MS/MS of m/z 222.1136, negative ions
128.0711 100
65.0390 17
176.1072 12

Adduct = [M-H]-
Candidate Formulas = C12H17NO3 (+0.1 ppm), C10H19F2NS (+1.1 ppm), C6H18N5O2P (+4.8 ppm); 5 CHNOPSFCl formulas within 5 ppm
Formula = C12H17NO3
Groups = carboxylic acid; amide; piperidine
Smiles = O=C(O)C1CCCCN1C(=O)C1CC=CC1
Instrument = Orbitrap ID-X
Collision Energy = NCE 60
